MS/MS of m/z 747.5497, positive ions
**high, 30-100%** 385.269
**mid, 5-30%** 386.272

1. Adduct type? [2M+Na]+
2. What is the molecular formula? C19H34N6O
3. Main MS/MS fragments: 385.269 C19H34N6NaO+
4. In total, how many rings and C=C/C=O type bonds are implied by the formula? 6
5. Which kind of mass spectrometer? Bruker timsTOF Pro 2
6. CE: 20 eV
7. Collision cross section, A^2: 275.4
